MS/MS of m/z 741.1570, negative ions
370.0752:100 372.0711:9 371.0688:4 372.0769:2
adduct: [2M-H]-
formula: C14H18ClN5O3S
instrument: Bruker timsTOF Pro 2
collision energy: 20 eV
ccs: 246.3
